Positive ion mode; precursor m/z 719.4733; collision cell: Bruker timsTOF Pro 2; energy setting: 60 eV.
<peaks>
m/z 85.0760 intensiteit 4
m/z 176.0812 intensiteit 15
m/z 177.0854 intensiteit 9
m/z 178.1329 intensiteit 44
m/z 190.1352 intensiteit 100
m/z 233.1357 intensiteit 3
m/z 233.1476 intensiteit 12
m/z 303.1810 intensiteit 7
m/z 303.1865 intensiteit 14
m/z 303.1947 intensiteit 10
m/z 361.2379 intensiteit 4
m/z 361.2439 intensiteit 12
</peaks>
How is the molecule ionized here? [2M+H]+. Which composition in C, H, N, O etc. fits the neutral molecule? C19H29N5O2. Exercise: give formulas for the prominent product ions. 303.1810 C16H23N4O2+, 190.1352 C11H16N3+, 178.1329 C10H16N3+, 176.0812 C9H10N3O+, 85.0760 C4H9N2+. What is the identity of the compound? N-{[6-(4-methylpiperazin-1-yl)pyridin-3-yl]methyl}-2-oxa-7-azaspiro[4.4]nonane-7-carboxamide. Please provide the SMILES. CN1CCN(c2ccc(CNC(=O)N3CCC4(CCOC4)C3)cn2)CC1.
